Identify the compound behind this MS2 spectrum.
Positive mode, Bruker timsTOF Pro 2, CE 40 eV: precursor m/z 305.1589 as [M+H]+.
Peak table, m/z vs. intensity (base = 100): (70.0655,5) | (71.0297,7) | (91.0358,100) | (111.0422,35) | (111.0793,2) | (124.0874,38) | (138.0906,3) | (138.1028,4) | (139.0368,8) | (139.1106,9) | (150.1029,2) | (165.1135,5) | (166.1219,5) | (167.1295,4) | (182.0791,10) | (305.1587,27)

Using [M+H]+, the arithmetic 305.1589 - 1.0073 gives 304.1516 Da for M.
Mass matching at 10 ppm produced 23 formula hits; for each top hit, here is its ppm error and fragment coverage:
C13H19F3N4O +1.7 ppm, 100%
C9H21N8O2P -2.9 ppm, 97%
C15H20N4O3 -6.3 ppm, 97%
C10H20N6O5 +6.9 ppm, 94%
Both C13H19F3N4O and C15H20N4O3 account for the product ions equally. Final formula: C13H19F3N4O (+1.7 ppm, RDBE 5).
Taking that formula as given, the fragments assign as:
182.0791 C7H11F3NO+, loss of C6H9N3
165.1135 C8H13N4+, loss of C5H7F3O
139.0368 C5H6F3O+, loss of C8H14N4
124.0874 C6H10N3+, loss of C7H10F3NO
111.0422 C4H6F3+, loss of C9H14N4O
91.0358 C4H5F2+, loss of C9H15FN4O
71.0297 C4H4F+, loss of C9H16F2N4O
Confirmed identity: 3,3,3-trifluoro-2,2-dimethyl-1-[3-(propan-2-yl)-5H,6H,7H,8H-[1,2,4]triazolo[4,3-a]pyrazin-7-yl]propan-1-one, C13H19F3N4O, C(C)(C)c1nnc2n1CCN(C(=O)C(C)(C)C(F)(F)F)C2
